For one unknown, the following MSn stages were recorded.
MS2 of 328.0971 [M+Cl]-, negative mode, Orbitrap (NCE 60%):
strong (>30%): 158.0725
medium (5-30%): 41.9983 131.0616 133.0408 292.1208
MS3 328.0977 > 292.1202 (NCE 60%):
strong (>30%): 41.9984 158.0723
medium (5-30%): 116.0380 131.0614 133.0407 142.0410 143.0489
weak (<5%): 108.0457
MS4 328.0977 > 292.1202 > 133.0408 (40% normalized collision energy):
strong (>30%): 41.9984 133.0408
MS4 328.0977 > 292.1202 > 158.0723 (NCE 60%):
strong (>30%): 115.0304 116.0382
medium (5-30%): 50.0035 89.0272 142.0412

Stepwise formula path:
C16H15ClN5O- -(ClH)-> C16H14N5O- -(C9H9N3)-> C7H5N2O-
C16H15ClN5O- -(ClH)-> C16H14N5O- -(C7H6N2O)-> C9H8N3-
- What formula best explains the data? C16H15N5O
- 2D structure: Cc1cc(NC(=O)c2cncc(-c3cnn(C)c3)c2)ccn1
